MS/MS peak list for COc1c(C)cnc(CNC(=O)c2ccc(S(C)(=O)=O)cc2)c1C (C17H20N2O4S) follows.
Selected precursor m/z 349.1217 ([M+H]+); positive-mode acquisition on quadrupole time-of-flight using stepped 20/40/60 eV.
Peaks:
mass = { 77.039, 91.055, 93.034, 93.070, 120.081, 121.029, 150.092, 183.012, 331.112, 349.123 };
RelativeIntensity = { 13, 6, 4, 14, 37, 14, 37, 10, 3, 100 };
ion = ["C6H5+", "C7H7+", "", "", "C8H10N+", "", "C9H12NO+", "C8H7O3S+", "C17H19N2O3S+", "C17H21N2O4S+"]
